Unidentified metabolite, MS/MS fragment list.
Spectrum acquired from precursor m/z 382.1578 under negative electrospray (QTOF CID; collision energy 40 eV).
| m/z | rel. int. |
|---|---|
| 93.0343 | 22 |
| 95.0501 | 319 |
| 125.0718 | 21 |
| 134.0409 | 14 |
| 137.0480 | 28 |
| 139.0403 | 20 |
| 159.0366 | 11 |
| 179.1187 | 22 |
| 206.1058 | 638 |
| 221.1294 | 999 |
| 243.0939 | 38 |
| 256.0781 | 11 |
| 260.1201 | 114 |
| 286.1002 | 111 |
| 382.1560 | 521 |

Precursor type [M-H]-; M(neutral) = 382.1578 + 1.0073 = 383.1651 Da.
formula_candidates=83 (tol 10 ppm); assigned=C21H22FN3O3; error=+1.5 ppm; rdbe=12
Fragment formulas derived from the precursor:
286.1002 C15H13FN3O2-, loss of C6H8O
260.1201 C14H15FN3O-, loss of C7H6O2
243.0939 C14H12FN2O-, loss of C7H9NO2
221.1294 C12H17N2O2-, loss of C9H4FNO
206.1058 C11H14N2O2-, loss of C10H7FNO
95.0501 C6H7O-, loss of C15H14FN3O2
Which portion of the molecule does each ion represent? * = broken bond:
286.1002 *C(=O)NC1CCN(C(=O)c2c[nH]c3cc(F)ccc23)CC1
260.1201 *NC1CCN(C(=O)c2c[nH]c3cc(F)ccc23)CC1
243.0939 *C1CCN(C(=O)c2c[nH]c3cc(F)ccc23)CC1
221.1294 *N1CCC(NC(=O)c2cc(C)oc2C)CC1
It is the C21H22FN3O3 compound drawn as Cc1cc(C(=O)NC2CCN(C(=O)c3c[nH]c4cc(F)ccc34)CC2)c(C)o1.
